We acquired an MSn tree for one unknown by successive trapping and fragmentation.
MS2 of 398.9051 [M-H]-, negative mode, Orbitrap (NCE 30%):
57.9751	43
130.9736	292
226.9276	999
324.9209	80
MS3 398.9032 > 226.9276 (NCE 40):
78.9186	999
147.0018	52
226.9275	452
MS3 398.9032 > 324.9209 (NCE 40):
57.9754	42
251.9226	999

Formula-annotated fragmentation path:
C12H8BrN4OS3- -(C5H4N2OS2)-> C7H4BrN2S-
formula	C12H9BrN4OS3
smiles	c1c(Br)ccc2nc(NC(=O)CSc3nnc(C)s3)sc12
